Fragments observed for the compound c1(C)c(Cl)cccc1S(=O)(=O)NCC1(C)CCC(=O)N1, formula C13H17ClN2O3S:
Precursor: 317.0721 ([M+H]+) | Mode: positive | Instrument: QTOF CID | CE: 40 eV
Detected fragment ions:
67.054 (2), 69.070 (3), 70.065 (10), 82.065 (2), 83.073 (2), 84.081 (6), 89.039 (10), 94.065 (3), 95.049 (3), 96.045 (2), 98.060 (8), 99.000 (4), 111.068 (4), 112.076 (11), 125.016 (100), 188.977 (3)
